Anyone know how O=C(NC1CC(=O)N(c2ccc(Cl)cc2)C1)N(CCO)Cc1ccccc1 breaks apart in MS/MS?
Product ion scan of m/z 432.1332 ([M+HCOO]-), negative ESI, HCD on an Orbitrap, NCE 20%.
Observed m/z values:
41.998=5,192.021=100,193.097=39,386.127=14
